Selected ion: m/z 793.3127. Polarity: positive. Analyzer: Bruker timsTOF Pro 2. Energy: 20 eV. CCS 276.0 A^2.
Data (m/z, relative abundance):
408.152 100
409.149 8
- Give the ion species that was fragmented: [2M+Na]+
- What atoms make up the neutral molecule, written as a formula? C18H22F3N3O3
